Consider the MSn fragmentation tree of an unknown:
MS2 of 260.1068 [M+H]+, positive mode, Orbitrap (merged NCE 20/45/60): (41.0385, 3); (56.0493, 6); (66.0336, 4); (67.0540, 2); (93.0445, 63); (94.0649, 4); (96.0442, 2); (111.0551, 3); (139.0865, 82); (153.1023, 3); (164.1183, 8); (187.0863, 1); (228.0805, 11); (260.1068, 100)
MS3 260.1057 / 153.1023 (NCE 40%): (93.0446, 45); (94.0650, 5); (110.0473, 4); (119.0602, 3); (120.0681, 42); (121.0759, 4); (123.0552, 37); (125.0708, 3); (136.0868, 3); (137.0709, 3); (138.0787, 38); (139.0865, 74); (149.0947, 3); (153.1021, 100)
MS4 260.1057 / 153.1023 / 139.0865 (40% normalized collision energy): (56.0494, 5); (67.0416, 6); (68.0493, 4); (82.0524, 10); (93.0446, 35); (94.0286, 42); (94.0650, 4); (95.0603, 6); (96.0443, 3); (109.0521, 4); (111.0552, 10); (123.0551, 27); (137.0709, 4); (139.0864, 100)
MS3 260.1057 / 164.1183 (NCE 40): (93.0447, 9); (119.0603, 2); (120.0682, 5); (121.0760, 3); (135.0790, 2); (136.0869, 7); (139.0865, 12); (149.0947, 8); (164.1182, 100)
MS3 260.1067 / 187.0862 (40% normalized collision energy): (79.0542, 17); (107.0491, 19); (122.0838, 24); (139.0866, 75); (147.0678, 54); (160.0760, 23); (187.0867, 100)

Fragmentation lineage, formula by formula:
C10H18N3O3S+, minus C2H5NO2S gives C8H13N2O+, minus CH2 gives C7H11N2O+
Composition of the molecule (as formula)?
C10H17N3O3S
Best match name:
N-ethyl-4-[(2-methoxyethyl)amino]pyridine-2-sulfonamide
What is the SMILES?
CCNS(=O)(=O)c1cc(NCCOC)ccn1
